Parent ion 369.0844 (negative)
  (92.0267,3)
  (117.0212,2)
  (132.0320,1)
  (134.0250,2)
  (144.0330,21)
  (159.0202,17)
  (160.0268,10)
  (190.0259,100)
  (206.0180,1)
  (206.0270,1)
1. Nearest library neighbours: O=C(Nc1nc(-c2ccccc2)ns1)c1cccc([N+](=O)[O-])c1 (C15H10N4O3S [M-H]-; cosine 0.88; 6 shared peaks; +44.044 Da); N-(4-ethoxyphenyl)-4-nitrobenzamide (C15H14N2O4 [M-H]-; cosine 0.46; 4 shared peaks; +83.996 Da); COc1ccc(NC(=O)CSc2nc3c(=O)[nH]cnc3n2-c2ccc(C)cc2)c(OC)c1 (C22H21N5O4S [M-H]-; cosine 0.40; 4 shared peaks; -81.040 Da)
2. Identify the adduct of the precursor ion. [M-H]-
3. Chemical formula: C17H14N4O6
4. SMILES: COc1ccc(-c2nonc2NC(=O)c2cccc([N+](=O)[O-])c2)cc1OC
5. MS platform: Bruker timsTOF Pro 2
6. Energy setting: 40 eV
7. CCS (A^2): 183.2
